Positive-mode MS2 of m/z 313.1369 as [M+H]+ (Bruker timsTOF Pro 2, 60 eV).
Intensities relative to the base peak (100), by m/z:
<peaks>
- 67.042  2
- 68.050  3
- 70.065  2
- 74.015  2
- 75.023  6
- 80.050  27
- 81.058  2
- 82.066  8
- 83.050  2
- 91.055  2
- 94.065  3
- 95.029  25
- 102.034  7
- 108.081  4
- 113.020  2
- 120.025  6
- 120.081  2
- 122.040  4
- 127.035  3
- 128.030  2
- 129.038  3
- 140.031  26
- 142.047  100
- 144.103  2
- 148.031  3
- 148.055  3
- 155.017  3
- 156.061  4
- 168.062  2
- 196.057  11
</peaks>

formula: C15H18F2N2O3
smiles: O=C1C(N2CC(O)CC2CO)CCN1c1c(F)cccc1F
name: (2S,4S)-1'-(2,6-difluorophenyl)-4-hydroxy-2-(hydroxymethyl)-[1,3'-bipyrrolidin]-2'-one
